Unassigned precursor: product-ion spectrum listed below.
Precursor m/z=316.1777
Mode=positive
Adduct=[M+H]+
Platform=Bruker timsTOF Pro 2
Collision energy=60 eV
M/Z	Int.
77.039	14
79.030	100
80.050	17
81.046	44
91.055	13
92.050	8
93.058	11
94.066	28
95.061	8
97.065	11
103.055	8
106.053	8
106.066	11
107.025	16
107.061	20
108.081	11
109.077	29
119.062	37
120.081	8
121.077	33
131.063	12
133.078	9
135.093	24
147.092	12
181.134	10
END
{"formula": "C16H21N5O2", "smiles": "CCn1nccc1C1OCCCC1CNC(=O)c1ccncn1"}
